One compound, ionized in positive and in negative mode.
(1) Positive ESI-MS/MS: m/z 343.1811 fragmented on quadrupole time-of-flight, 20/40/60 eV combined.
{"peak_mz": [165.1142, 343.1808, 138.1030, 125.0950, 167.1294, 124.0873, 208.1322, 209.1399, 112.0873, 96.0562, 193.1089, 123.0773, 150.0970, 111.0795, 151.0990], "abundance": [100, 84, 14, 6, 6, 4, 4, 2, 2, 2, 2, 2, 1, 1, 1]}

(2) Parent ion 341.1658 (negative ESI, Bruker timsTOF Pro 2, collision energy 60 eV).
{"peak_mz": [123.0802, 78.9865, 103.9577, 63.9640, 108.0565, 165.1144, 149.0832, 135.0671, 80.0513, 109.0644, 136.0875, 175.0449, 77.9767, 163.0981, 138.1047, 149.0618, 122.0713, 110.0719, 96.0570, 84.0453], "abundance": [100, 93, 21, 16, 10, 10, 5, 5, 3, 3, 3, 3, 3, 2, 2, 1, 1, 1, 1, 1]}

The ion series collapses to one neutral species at 342.1738 from 343.1811 as [M+H]+; 342.1731 from 341.1658 as [M-H]-.
1. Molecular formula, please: C15H26N4O3S
2. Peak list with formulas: from the [M+H]+ precursor, 167.1294 C8H15N4+; 165.1142 C8H13N4+; 138.1030 C7H12N3+; 124.0873 C6H10N3+
3. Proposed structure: CC(C)CCS(=O)(=O)CC(=O)N1CCn2c(nnc2C(C)C)C1
